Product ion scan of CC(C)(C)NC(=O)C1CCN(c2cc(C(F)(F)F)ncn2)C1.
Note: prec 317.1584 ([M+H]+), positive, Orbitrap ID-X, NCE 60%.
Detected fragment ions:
- SMALL PEAKS (up to 5%): 68.0495, 98.0601, 189.0636, 196.0682, 241.0898
- MID-SIZE PEAKS (5 to 30%): 57.0699, 164.0431, 176.0432, 197.0760, 216.0746, 226.0589, 232.0694, 244.0694, 317.1584
- BIG PEAKS (over 30%): 261.0959
